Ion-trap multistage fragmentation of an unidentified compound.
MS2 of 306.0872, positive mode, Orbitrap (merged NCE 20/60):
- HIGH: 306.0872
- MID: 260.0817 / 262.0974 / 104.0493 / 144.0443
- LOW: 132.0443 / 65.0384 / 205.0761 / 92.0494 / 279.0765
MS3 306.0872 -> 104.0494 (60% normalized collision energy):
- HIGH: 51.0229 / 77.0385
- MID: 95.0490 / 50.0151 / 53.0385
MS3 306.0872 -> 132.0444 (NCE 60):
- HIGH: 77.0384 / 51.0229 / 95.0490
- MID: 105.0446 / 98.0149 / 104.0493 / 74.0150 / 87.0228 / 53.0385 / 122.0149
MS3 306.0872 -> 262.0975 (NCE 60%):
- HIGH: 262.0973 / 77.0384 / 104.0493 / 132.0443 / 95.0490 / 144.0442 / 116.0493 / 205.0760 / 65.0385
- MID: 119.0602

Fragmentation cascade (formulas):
C17H12N3O3+ -(C10H6N2O3)-> C7H6N+
C17H12N3O3+ -(CO2)-> C16H12N3O+
Adduct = [M+H]+
Formula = C17H11N3O3
Class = Benzene and substituted derivatives / Benzoic acids and derivatives
Smiles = O=C(O)c1cccc(Nc2ncnc3c2oc2ccccc23)c1
